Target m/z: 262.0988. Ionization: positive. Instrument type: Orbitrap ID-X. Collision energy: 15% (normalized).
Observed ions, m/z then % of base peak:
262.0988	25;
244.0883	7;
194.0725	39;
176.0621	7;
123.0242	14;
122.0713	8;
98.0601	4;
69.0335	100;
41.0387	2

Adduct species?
[M+H]+
Which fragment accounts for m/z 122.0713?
C6H8N3+
Molecular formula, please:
C13H12FN3O2
Write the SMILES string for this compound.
C(NC(=O)C1CC1)c1noc(-c2ccc(F)cc2)n1
What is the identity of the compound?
N-{[5-(4-fluorophenyl)-1,2,4-oxadiazol-3-yl]methyl}cyclopropanecarboxamide
